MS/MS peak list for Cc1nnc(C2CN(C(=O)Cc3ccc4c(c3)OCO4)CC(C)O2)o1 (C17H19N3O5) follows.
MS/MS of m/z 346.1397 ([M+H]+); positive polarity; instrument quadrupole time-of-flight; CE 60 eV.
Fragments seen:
ProductMz = 72.082; 77.040; 79.055; 85.040; 100.077; 105.034; 135.045
INTENSITY = 0.02; 0.18; 0.06; 0.03; 0.07; 0.11; 1.00
Ion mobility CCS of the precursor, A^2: 174.8
